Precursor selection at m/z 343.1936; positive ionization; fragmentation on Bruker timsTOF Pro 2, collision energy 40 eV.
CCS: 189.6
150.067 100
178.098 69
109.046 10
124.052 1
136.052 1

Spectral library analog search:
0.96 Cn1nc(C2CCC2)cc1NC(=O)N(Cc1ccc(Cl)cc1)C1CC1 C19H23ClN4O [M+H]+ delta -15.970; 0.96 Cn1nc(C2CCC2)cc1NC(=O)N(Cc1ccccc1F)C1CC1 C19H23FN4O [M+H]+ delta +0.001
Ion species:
[M+H]+
Monoisotopic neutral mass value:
342.1856
So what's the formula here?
C19H23FN4O
Give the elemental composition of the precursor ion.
C19H24FN4O+
Please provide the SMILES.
c1cc(F)ccc1CN(C(=O)Nc1cc(C2CCC2)nn1C)C1CC1
